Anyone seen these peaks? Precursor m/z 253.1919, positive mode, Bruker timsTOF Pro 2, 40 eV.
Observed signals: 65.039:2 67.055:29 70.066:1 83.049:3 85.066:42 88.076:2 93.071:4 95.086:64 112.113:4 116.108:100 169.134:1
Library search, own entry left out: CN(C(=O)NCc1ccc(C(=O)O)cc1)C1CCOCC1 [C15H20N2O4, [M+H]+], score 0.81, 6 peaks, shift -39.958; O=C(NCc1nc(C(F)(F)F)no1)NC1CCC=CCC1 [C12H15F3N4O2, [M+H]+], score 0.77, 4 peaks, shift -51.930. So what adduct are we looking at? [M+H]+. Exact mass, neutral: 252.1838. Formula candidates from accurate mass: C7H24N8S (+0.6 ppm), C11H25FN2O3 (-1.2 ppm), C14H24N2O2 (+3.4 ppm), C9H25ClN6 (+6.7 ppm), C7H21FN8O (+9.5 ppm). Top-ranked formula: C14H24N2O2. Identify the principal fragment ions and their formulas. 116.108 C6H14NO+; 112.113 C7H14N+; 95.086 C7H11+; 85.066 C5H9O+; 67.055 C5H7+. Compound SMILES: C1CC2CCC1(NC(=O)N(C)C1CCOCC1)C2.
